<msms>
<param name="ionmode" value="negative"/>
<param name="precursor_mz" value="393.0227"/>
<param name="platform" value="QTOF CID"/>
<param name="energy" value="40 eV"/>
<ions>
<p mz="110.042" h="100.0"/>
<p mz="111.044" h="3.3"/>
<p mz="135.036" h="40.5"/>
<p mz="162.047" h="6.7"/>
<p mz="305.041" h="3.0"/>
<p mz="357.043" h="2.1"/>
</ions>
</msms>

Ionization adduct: [M-H]-. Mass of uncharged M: 394.0303. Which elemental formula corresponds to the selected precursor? C16H11ClFN4O3S-. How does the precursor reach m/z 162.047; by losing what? C8H6ClNO3S. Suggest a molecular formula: C16H12ClFN4O3S. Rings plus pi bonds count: 12. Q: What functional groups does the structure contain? amide, sulfone, benzene ring, aryl fluoride, aryl chloride. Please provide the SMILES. O=C(Nc1cc(S(C)(=O)=O)ccc1Cl)c1cnn(-c2ccc(F)cc2)n1.
